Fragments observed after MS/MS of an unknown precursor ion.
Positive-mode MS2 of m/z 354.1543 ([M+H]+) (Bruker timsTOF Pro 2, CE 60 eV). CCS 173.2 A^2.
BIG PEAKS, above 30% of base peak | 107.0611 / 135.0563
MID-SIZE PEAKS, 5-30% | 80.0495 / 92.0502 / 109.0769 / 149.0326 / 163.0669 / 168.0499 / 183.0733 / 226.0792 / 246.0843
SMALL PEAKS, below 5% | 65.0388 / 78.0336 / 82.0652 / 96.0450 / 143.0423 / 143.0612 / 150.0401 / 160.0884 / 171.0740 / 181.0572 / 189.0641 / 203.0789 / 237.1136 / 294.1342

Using [M+H]+, the arithmetic 354.1543 - 1.0073 gives 353.1470 Da for M.
Accurate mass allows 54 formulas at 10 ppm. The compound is C16H18F3N5O (+1.9 ppm, 9 rings plus double bonds).
Major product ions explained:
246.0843 C10H11F3N3O+, loss of C6H8N2
226.0792 C10H10F2N3O+, loss of C6H9FN2
183.0733 C9H9F2N2+, loss of C7H10FN3O
163.0669 C9H8FN2+, loss of C7H11F2N3O
135.0563 C7H7N2O+, loss of C9H12F3N3
Cleavage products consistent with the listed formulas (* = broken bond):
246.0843 *C(=O)NCC1CCc2nc(C(F)(F)F)cn2C1
135.0563 *C(=O)Nc1cnccc1C
Confirmed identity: 1-(4-methylpyridin-3-yl)-3-{[2-(trifluoromethyl)-5H,6H,7H,8H-imidazo[1,2-a]pyridin-6-yl]methyl}urea, C16H18F3N5O, Cc1ccncc1NC(=O)NCC1CCc2nc(C(F)(F)F)cn2C1
